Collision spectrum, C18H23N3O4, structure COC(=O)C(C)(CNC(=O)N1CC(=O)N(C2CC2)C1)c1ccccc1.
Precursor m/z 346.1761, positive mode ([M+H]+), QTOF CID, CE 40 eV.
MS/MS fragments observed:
# MZ	RA	assignment
70.0660	1000	C4H8N+
85.0405	170	C3H5N2O+
105.0703	249	C8H9+
127.0872	236	C6H11N2O+
153.0664	330	C7H9N2O2+
160.0763	313	C10H10NO+
189.1028	204	C11H13N2O+
192.1026	160	C11H14NO2+
